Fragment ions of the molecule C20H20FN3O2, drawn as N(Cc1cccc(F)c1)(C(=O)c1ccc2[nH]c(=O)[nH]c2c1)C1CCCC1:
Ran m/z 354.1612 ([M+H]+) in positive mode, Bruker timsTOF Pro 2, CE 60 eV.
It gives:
83.0292[0.160]|105.0450[0.099] (C6H5N2+)|107.0604[0.029] (C6H7N2+)|109.0451[1.000] (C7H6F+)|133.0399[0.180] (C7H5N2O+)|135.0554[0.053] (C7H7N2O+)|160.0506[0.032] (C8H6N3O+)|161.0345[0.104] (C8H5N2O2+)
CCS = 187.9
